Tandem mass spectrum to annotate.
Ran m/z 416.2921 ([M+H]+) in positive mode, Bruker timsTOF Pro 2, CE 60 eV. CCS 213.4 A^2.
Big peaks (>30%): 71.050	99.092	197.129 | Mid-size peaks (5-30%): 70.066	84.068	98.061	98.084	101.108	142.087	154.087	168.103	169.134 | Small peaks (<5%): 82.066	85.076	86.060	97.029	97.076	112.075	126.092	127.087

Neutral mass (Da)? 415.2835
What's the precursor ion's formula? C24H38N3O3+
Composition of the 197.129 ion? C10H17N2O2+
Elemental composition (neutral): C24H37N3O3
Structure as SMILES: CC(C)c1cccc(C(C)C)c1NC(=O)CCN1CCN(C(=O)C2CCCO2)CC1
